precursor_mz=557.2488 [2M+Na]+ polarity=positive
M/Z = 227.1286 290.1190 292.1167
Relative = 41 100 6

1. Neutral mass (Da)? 267.1293
2. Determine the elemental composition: C14H21NO2S
3. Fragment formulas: 290.1190 C14H21NNaO2S+
4. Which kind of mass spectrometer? Bruker timsTOF Pro 2
5. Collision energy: 20/40/60 eV combined
6. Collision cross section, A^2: 225.7
